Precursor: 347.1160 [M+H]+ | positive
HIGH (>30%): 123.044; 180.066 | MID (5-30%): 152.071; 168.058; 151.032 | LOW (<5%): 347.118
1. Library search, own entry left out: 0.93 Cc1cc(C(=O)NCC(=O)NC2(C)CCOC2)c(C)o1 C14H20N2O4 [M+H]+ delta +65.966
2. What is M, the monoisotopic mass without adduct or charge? 346.1084
3. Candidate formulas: C18H19ClN2O3 (+0.9 ppm), C16H15F5N2O (-5.0 ppm), C13H15N8O2P (+9.1 ppm); 89 CHNOPSFCl formulas within 10 ppm
4. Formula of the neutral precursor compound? C18H19ClN2O3
5. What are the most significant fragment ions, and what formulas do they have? 180.066 C9H10NO3+, 152.071 C8H10NO2+, 123.044 C7H7O2+
6. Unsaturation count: 10
7. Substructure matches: amide; benzene ring; furan; aryl chloride
8. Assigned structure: Cc1cc(C(=O)NCC(=O)NC2(c3ccc(Cl)cc3)CC2)c(C)o1
9. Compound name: N-[1-(4-chlorophenyl)cyclopropyl]-2-[(2,5-dimethylfuran-3-yl)formamido]acetamide
10. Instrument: Bruker timsTOF Pro 2
11. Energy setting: 20 eV
12. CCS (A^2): 188.7
